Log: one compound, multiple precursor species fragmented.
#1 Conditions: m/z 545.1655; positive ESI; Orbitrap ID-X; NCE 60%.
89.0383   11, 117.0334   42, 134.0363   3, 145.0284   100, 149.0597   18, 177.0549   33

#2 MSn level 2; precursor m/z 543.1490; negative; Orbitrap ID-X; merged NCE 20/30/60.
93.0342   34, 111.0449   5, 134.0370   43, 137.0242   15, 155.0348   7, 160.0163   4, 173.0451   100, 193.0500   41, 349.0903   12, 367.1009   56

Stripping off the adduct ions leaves 544.1582 from 545.1655 as [M+H]+, 544.1563 from 543.1490 as [M-H]-.
{"formula": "C27H28O12", "fragments": "from the [M+H]+ precursor, 177.0549 C10H9O3+, 149.0597 C9H9O2+, 145.0284 C9H5O2+, 117.0334 C8H5O+, 89.0383 C7H5+", "class": "Alcohols and polyols", "smiles": "COc1cc(C=CC(=O)OC2CC(O)(C(=O)O)CC(O)C2OC(=O)C=Cc2ccc(O)c(OC)c2)ccc1O"}
